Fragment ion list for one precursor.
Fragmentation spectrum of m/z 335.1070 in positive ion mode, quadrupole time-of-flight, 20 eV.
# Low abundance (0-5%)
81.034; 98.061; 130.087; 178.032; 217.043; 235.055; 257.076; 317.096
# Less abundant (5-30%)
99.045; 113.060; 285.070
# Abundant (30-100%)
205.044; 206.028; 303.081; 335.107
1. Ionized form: [M+H]+
2. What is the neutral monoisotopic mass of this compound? 334.0987
3. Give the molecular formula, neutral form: C16H18N2O4S
4. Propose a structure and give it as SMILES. COC(=O)C1(CNC(=O)Cc2nc(-c3ccco3)c(C)s2)CC1
